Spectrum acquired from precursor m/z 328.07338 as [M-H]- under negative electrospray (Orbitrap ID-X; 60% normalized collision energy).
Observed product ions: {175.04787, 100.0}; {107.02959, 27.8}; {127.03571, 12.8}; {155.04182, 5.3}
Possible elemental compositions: C13H25Cl2NS2 (+0.3 ppm), C14H14F3N3OS (-0.9 ppm), C13H17Cl2N5O (-1.1 ppm), C9H17F5NO4P (-2.7 ppm); 36 CHNOPSFCl formulas within 5 ppm
Based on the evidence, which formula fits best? C14H14F3N3OS
Formula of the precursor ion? C14H13F3N3OS-
Degree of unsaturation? 8
Structural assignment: O=C(NCCn1nc(C(F)(F)F)cc1C1CC1)c1ccsc1
